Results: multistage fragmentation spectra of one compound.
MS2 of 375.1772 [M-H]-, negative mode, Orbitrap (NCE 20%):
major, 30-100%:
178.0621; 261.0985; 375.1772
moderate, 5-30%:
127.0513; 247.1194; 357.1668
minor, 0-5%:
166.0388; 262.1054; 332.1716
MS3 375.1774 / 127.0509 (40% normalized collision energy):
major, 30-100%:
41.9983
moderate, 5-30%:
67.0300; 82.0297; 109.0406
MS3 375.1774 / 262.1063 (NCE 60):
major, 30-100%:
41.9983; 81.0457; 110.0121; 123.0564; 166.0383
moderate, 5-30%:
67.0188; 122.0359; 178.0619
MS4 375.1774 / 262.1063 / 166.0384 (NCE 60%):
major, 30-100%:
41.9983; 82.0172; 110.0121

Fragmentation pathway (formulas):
C17H23N6O4-, minus C12H16N4O2 gives C5H7N2O2-
C17H23N6O4-, minus C5H9N2O gives C12H14N4O3-, minus C5H8N2 gives C7H6N2O3-
1. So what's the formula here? C17H24N6O4
2. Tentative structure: Cn1cncc1CC(NC(=O)C1CCC(=O)N1)C(=O)N1CCCC1C(N)=O
